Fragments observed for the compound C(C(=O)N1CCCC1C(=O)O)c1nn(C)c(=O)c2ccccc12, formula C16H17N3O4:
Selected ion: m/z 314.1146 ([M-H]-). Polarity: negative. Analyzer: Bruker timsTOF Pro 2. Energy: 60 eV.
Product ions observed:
100.0315: 60;
114.0558: 1000 <C5H8NO2->;
128.0264: 146;
156.0328: 55 <C9H4N2O->;
184.0275: 218 <C10H4N2O2->;
199.0519: 24 <C11H7N2O2->
